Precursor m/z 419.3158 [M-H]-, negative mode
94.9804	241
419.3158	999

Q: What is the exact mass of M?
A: 420.3240
Q: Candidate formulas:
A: C20H45N4O3P (+0.4 ppm), C19H41FN6O3 (+1.6 ppm), C26H44O4 (-2.1 ppm), C19H44N6O2S (-3.7 ppm); 11 CHNOPSFCl formulas within 5 ppm
Q: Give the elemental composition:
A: C26H44O4
Q: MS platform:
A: Orbitrap ID-X
Q: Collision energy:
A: 60% (normalized)
